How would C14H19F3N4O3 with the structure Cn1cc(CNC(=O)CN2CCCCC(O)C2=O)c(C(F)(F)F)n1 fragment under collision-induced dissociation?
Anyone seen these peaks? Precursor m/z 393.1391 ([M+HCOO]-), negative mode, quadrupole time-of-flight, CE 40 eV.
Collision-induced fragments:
**>30%** 149.0336 [C5H4F3N2-], 301.1281 [C13H16F3N4O-], 317.1223 [C13H16F3N4O2-], 319.1387 [C13H18F3N4O2-]
**5-30%** 178.0599 [C6H7F3N3-], 204.0398 [C7H5F3N3O-], 235.0814 [C8H10F3N4O-], 291.1435 [C12H18F3N4O-], 347.1345 [C14H18F3N4O3-]
**<5%** 139.0871 [C7H11N2O-], 142.0878 [C7H12NO2-], 220.0701 [C8H9F3N3O-], 261.0972 [C10H12F3N4O-], 273.0976 [C11H12F3N4O-]
